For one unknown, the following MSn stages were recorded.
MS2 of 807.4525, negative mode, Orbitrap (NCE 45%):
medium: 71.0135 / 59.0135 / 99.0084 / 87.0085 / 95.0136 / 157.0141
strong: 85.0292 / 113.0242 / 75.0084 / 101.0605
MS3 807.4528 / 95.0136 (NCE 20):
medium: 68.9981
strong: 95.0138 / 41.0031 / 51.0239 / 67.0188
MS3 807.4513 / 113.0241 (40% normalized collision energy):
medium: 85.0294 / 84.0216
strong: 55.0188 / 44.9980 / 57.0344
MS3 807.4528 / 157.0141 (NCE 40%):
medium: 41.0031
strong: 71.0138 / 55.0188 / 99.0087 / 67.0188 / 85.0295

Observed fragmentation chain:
C43H67O14-, minus C38H64O12 gives C5H3O2-
C43H67O14-, minus C38H62O11 gives C5H5O3-
C43H67O14-, minus C37H62O9 gives C6H5O5-
Question: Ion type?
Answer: [M-H]-
Question: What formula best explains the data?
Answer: C43H68O14
Question: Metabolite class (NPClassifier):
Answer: Terpenoids; Triterpenoids
Question: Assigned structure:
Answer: CCC(C)C(=O)OC1C(O)C2(COC(C)=O)C(O)CC3(C)C(=CCC4C5(C)CCC(OC6OC(C(=O)O)C(O)C(O)C6O)C(C)(CO)C5CCC43C)C2CC1(C)C
Question: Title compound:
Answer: Gymnemic acid II
